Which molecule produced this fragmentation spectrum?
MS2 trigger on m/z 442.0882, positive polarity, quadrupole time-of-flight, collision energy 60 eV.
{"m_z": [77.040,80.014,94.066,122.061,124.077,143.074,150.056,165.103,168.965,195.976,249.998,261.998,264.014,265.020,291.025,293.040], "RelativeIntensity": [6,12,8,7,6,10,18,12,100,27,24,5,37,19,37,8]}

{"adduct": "[M+H]+", "formula": "C20H20BrN5O2", "groups": "amide; benzene ring; aryl bromide", "smiles": "c1cc(Br)cc(Cc2nnc3n2CCN(C(=O)c2onc4c2CCCC4)C3)c1"}
